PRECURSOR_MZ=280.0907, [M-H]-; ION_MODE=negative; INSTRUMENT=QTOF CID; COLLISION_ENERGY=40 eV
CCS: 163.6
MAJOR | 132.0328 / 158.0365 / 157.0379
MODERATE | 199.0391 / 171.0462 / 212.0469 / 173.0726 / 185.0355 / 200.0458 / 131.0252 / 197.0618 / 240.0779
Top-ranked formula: C13H13F2N3O2. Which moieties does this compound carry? amide, benzene ring, imidazole. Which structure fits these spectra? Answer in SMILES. c12ccc(C(=O)N(CC(F)F)C3CC3)cc1[nH]c(=O)[nH]2. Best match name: N-cyclopropyl-N-(2,2-difluoroethyl)-2-oxo-2,3-dihydro-1H-1,3-benzodiazole-5-carboxamide.
